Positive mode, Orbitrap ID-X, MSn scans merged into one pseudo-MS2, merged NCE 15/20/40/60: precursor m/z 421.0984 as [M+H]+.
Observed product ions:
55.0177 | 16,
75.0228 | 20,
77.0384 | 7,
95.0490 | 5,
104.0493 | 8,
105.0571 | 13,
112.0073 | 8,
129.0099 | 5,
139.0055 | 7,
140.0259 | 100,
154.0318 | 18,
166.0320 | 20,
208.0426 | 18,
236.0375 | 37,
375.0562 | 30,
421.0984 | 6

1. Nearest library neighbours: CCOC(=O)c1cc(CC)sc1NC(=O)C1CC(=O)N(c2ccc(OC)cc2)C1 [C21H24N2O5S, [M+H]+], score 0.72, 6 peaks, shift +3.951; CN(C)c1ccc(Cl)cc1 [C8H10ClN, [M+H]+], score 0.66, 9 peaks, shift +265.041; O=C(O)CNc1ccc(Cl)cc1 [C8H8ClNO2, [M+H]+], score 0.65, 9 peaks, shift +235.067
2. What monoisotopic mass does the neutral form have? 420.0911
3. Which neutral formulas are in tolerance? C20H21ClN2O4S (+0.2 ppm), C13H12F4N8O4 (-1.5 ppm), C21H17ClN6S (-3.0 ppm), C24H18FO4P (-3.7 ppm), C12H18FN8O4PS (+4.3 ppm); 134 CHNOPSFCl formulas within 5 ppm
4. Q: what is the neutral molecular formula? C20H21ClN2O4S
5. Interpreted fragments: 375.0562 C18H16ClN2O3S+; 236.0375 C11H10NO3S+; 166.0320 C8H8NOS+; 140.0259 C7H7ClN+; 75.0228 C6H3+
6. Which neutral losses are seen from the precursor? C2H6O (ethanol) to 375.0562
7. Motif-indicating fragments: 77.0384 = phenyl
8. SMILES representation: c1(NC(=O)C2CC(=O)N(c3ccc(Cl)cc3)C2)sc(C)c(C)c1C(=O)OCC
